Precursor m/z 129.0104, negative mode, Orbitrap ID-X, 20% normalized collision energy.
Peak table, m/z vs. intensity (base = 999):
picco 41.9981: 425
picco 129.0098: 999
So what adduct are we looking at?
[M-H]-
Neutral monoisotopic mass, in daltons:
130.0179
What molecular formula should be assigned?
C4H3FN2O2
Diagnostic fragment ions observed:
41.9981 = cyanate
Biosynthetic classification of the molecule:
Alkaloids; Pseudoalkaloids
Molecular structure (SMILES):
O=c1[nH]cc(F)c(=O)[nH]1
Which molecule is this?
5-Fluorouracil
Which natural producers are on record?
Eurycoma longifolia, Penicillium arenicola
